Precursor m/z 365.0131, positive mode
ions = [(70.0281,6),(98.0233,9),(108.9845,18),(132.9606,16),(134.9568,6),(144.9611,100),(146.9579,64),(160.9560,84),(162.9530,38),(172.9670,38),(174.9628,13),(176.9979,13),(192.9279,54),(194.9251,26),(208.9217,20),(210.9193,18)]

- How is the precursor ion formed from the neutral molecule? [M+H]+
- Anyone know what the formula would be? C13H14Cl2N2O4S
- Formula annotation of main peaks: 208.9217 C6H3Cl2O2S+; 192.9279 C6H3Cl2OS+; 144.9611 C6H3Cl2+; 108.9845 C6H2Cl+; 98.0233 C4H4NO2+; 70.0281 C3H4NO+
- What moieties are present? imide, sulfonamide, benzene ring, aryl chloride
- Suggested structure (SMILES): CC(C)N1C(=O)CC(NS(=O)(=O)c2c(Cl)cccc2Cl)C1=O
- Which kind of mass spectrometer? Bruker timsTOF Pro 2
- Which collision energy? 40 eV
- Collision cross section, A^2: 173.0
